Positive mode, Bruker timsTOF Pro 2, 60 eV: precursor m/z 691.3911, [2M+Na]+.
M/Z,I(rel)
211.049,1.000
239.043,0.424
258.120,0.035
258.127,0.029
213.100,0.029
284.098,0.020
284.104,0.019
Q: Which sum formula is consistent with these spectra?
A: C17H26N4O3
Q: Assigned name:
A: N,N-dimethyl-2-[(2-{[(2-methylpropyl)carbamoyl]amino}-2-oxoethyl)amino]-2-phenylacetamide
Q: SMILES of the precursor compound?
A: CC(C)CNC(=O)NC(=O)CNC(C(=O)N(C)C)c1ccccc1
